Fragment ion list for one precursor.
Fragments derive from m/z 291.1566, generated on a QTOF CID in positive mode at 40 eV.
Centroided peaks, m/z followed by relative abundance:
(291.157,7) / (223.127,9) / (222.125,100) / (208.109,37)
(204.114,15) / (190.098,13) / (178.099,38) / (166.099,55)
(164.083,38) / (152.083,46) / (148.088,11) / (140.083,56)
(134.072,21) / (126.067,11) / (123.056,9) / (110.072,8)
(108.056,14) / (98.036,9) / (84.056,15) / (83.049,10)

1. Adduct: [M+H]+
2. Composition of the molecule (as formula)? C13H18N6O2
3. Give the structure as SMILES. COc1nc(C)cc(NCC2CCC(c3ncn[nH]3)O2)n1
4. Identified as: 2-methoxy-6-methyl-N-{[(2R,5S)-5-(1H-1,2,4-triazol-5-yl)oxolan-2-yl]methyl}pyrimidin-4-amine
